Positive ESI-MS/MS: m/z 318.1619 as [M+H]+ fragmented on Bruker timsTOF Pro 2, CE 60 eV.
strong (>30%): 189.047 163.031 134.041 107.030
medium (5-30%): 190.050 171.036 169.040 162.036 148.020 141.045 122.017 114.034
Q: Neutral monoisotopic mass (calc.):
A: 317.1540
Q: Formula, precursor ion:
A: C17H21FN3O2+
Q: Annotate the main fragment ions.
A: 189.047 C10H6FN2O+, 134.041 C8H5FN+, 107.030 C7H4F+
Q: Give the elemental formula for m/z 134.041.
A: C8H5FN+
Q: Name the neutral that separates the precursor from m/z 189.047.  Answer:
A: C7H15NO
Q: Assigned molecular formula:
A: C17H20FN3O2
Q: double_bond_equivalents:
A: 9
Q: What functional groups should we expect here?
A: amide; benzene ring; pyrazole; aryl fluoride
Q: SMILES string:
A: CC1(C)CC(NC(=O)c2c(F)cccc2-n2cccn2)CCO1
